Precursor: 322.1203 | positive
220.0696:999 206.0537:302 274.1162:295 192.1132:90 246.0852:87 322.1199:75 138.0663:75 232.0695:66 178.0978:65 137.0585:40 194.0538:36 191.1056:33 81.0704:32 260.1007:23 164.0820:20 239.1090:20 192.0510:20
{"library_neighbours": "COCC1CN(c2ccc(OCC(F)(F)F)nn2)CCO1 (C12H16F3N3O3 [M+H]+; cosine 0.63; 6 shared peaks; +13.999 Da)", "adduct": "[M+H]+", "candidate_formulas": "C13H18F3N3OS (+2.4 ppm), C11H15N9OS (+3.1 ppm), C13H16ClN7O (+7.9 ppm), C13H24ClN3S2 (+9.4 ppm); 51 CHNOPSFCl formulas within 10 ppm", "formula": "C13H18F3N3OS", "fragments": "274.1162 C12H15F3N3O+; 246.0852 C10H11F3N3O+; 232.0695 C9H9F3N3O+; 220.0696 C8H9F3N3O+; 206.0537 C7H7F3N3O+; 192.1132 C10H14N3O+; 178.0978 C9H12N3O+; 138.0663 C6H8N3O+", "neutral_losses": "CH4S (methanethiol) to 274.1162", "rdbe": "5", "name": "3-{3-[(methylsulfanyl)methyl]piperidin-1-yl}-6-(2,2,2-trifluoroethoxy)pyridazine", "smiles": "CSCC1CCCN(c2ccc(OCC(F)(F)F)nn2)C1", "instrument": "Bruker timsTOF Pro 2", "collision_energy": "40 eV", "ccs": "169.1"}
